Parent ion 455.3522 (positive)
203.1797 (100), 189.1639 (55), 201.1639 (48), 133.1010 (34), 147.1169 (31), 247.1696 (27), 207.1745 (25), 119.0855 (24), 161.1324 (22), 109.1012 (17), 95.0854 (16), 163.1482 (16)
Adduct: [M+H]+
Formula: C30H46O3
Precursor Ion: C30H47O3+
Fragments: 247.1696 C16H23O2+, 207.1745 C14H23O+, 203.1797 C15H23+, 201.1639 C15H21+, 189.1639 C14H21+, 147.1169 C11H15+, 133.1010 C10H13+, 119.0855 C9H11+
Class: Triterpenoids
Smiles: C1CC23CCC4(C)C5(C)CCC6C(C)(C)C(O)CCC6(C)C5C=CC4(OC2=O)C3C(C)C1C
Name: 3-Hydroxy-11-ursen-28,13-olide
Instrument: Orbitrap ID-X
Collision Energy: 30% (normalized)
